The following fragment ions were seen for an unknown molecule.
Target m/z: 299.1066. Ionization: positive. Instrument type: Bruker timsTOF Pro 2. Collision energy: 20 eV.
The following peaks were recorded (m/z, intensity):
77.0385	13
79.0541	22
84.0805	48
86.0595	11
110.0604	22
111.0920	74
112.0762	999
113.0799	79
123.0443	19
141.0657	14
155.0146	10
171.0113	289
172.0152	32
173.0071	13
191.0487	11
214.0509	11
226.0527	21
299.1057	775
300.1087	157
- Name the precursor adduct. [M+H]+
- If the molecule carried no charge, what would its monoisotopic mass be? 298.0987
- Best-matching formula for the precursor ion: C13H19N2O4S+
- MS2 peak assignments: 171.0113 C7H7O3S+; 112.0762 C6H10NO+; 111.0920 C6H11N2+; 84.0805 C5H10N+
- m/z 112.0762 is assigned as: C6H10NO+
- Neutral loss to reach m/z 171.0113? C6H12N2O
- Notable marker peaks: 84.0805 = tetrahydropyridinium (piperidine type)
- Which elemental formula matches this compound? C13H18N2O4S
- Compute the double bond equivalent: 6
- Identify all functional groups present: lactam, methoxy, sulfonamide, benzene ring
- What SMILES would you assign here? COc1ccccc1S(=O)(=O)NC1CCN(C)C(=O)C1
